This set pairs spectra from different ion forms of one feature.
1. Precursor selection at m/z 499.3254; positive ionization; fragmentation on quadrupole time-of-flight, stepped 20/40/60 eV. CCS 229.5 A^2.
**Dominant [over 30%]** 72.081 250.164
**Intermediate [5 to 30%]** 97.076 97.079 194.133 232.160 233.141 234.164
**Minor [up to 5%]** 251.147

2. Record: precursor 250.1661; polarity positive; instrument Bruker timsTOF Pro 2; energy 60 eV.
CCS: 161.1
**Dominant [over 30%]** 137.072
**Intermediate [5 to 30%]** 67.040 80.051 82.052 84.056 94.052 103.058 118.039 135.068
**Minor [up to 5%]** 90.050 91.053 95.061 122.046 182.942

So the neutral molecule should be 249.1591 from 499.3254 as [2M+H]+, 249.1588 from 250.1661 as [M+H]+.
{"formula": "C12H19N5O", "fragments": "from the [2M+H]+ precursor, 250.164 C12H20N5O+; 233.141 C12H17N4O+; 97.076 C5H9N2+; 72.081 C4H10N+", "smiles": "CC(C)c1cc(-c2nc(C(N)C(C)C)no2)n[nH]1"}
